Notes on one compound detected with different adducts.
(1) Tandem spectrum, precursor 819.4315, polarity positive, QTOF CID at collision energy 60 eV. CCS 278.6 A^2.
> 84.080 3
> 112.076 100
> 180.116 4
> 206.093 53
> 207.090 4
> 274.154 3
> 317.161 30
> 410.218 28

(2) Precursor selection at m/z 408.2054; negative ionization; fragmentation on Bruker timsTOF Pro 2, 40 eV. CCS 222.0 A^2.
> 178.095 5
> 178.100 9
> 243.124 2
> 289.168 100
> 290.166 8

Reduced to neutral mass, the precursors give 409.2121 from 819.4315 as [2M+H]+, 409.2127 from 408.2054 as [M-H]-.
Question: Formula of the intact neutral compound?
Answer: C22H27N5O3
Question: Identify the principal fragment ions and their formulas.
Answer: from the [2M+H]+ precursor, 410.218 C22H28N5O3+, 317.161 C16H21N4O3+, 274.154 C15H20N3O2+, 206.093 C10H12N3O2+, 112.076 C6H10NO+
Question: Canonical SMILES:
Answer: c1cccc(NC(=O)N2CCC(C(=O)Nc3ccc(N4CCOCC4)nc3)CC2)c1
